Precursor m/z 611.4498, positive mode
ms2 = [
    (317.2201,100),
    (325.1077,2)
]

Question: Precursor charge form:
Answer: [2M+Na]+
Question: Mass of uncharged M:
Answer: 294.2307
Question: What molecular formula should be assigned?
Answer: C17H30N2O2
Question: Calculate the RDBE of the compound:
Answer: 4
Question: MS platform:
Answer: Bruker timsTOF Pro 2
Question: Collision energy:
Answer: 20/40/60 eV combined
Question: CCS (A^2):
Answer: 261.9
